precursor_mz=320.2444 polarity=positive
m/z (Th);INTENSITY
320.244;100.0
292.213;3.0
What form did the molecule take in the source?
[M+H]+
Monoisotopic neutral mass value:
319.2372
Elemental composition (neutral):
C17H29N5O
The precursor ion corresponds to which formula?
C17H30N5O+
Functional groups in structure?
amide, piperidine
Which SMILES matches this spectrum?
C1C(C)CN(c2nnc(C3CCC3)n2CC(=O)N(C)C)CC1C
Which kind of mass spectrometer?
Orbitrap ID-X
Which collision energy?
NCE 20%
